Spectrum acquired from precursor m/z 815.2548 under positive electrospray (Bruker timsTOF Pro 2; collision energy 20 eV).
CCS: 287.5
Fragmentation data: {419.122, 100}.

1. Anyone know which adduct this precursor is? [2M+Na]+
2. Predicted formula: C17H16F4N6O
3. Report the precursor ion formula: C34H32F8N12NaO2+
